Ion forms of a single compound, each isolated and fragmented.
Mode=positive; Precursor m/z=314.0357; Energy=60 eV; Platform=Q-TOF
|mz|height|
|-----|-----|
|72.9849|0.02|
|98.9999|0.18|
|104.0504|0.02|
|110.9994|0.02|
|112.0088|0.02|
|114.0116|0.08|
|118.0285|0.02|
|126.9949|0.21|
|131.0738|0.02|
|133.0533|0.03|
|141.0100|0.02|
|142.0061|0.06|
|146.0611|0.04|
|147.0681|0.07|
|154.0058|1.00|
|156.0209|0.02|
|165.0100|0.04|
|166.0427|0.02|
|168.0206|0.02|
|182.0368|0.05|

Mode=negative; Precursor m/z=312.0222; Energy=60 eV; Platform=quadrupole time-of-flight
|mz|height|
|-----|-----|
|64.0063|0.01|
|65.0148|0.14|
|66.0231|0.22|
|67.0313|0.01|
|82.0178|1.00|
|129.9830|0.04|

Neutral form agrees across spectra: 313.0284 from 314.0357 as [M+H]+; 313.0295 from 312.0222 as [M-H]-.
Which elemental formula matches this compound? C12H12ClN3O3S. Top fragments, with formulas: from the [M-H]- precursor, 66.0231 C3H2N2-, 65.0148 C3HN2-. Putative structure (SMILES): CC1CN(S(=O)(=O)c2c[nH]cn2)c2cccc(Cl)c2O1.
